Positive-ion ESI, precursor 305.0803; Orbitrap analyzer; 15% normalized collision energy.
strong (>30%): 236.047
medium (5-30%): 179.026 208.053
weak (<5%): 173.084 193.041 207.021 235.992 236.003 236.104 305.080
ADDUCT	[M+H]+
CANDIDATE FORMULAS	C6H15Cl2FN8O (+0.1 ppm), C14H13ClN4O2 (+1.1 ppm), C11H22ClFO2S2 (-1.2 ppm), C11H14ClFN4O3 (-2.7 ppm), C10H6F2N10 (-4.8 ppm); 34 CHNOPSFCl formulas within 5 ppm
FORMULA	C14H13ClN4O2
FRAGMENTS	236.047 C12H11ClNO2+; 208.053 C11H11ClNO+; 179.026 C10H8ClO+
SMILES	COc1ccc(-c2ccc(CNn3cnnc3)o2)cc1Cl
